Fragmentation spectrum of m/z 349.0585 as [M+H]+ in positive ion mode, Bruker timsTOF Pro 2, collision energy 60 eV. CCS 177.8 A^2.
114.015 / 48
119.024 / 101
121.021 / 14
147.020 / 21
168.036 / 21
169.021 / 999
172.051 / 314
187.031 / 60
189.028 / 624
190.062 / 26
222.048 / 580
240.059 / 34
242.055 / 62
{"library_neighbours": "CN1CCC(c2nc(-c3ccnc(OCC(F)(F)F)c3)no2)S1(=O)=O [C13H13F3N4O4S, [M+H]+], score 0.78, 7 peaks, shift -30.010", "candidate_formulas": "C15H5FN8O2 (-2.1 ppm), C11H14Cl2N6O3 (+2.2 ppm), C12H11F3N4O3S (+2.4 ppm), C9H13Cl2F3N6O (+9.3 ppm); 131 CHNOPSFCl formulas within 10 ppm", "formula": "C12H11F3N4O3S", "rdbe": "8", "name": "2-methyl-5-{3-[2-(trifluoromethyl)pyridin-4-yl]-1,2,4-oxadiazol-5-yl}-1lambda6,2-thiazolidine-1,1-dione", "smiles": "CN1CCC(c2nc(-c3ccnc(C(F)(F)F)c3)no2)S1(=O)=O"}
